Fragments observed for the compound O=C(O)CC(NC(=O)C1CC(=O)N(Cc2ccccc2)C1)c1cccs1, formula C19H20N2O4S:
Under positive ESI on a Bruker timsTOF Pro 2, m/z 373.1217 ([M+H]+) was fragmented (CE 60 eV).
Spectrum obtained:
<5%: 111.027 [C6H7S+] 109.011 [C6H5S+] 137.006 [C7H5OS+] 77.039 [C6H5+] 65.039. >30%: 91.055 [C7H7+] 113.006 85.012 [C4H5S+].
